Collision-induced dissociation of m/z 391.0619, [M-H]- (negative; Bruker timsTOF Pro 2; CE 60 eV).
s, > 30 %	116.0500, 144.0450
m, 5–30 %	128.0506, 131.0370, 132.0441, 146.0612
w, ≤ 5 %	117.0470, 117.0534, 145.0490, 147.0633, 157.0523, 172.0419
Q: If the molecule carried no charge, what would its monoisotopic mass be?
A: 392.0694
Q: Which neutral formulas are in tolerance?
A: C19H18Cl2N2O3 (-0.7 ppm), C11H20F3N4O2PS2 (-6.5 ppm), C16H22Cl2N2O3S (-9.3 ppm), C13H25ClO7S2 (-9.8 ppm); 213 CHNOPSFCl formulas within 10 ppm
Q: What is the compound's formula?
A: C19H18Cl2N2O3
Q: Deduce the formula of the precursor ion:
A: C19H17Cl2N2O3-
Q: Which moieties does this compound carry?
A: amide; lactam; alcohol; benzene ring; aryl chloride
Q: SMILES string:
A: O=C1Nc2ccccc2C1CC(=O)N(CCO)Cc1ccc(Cl)c(Cl)c1
